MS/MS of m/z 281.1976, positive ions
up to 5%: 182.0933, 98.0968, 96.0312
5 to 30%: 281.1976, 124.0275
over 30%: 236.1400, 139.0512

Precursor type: [M+H]+. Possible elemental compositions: C14H24N4O2 (+1.4 ppm), C9H25ClN8 (+4.5 ppm), C13H29ClN2O2 (-5.1 ppm); 6 CHNOPSFCl formulas within 10 ppm. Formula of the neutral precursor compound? C14H24N4O2. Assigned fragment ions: 236.1400 C12H18N3O2+, 139.0512 C6H7N2O2+, 124.0275 C5H4N2O2+. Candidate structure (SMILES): n1c(C(=O)N2CCCC(N(C)C)CC2)cc(OC)n1C. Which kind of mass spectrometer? Bruker timsTOF Pro 2. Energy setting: stepped 20/40/60 eV. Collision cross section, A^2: 164.6.
